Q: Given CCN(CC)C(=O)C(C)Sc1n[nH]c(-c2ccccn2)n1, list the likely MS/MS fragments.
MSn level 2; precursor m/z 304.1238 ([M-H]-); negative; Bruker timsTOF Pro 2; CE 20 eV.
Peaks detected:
145.052 [0.02] [C7H5N4-] 148.010 [0.08] 176.017 [0.33] 177.024 [0.17] [C7H5N4S-] 203.040 [0.10] [C9H7N4S-] 231.035 [1.00] [C10H7N4OS-] 304.125 [0.20] [C14H18N5OS-]
CCS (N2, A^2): 175.9
